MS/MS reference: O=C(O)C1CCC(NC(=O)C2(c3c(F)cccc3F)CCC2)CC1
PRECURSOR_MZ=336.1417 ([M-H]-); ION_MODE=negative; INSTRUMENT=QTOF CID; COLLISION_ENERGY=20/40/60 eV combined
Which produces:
| MZ | relative abundance |
| :--- | :--- |
| 124.0768 | 63 |
| 134.0413 | 23 |
| 162.0362 | 592 |
| 163.0449 | 57 |
| 168.0672 | 21 |
| 190.0681 | 157 |
| 216.0834 | 35 |
| 244.1151 | 172 |
| 288.1050 | 785 |
| 316.1364 | 1000 |
| 336.1427 | 715 |
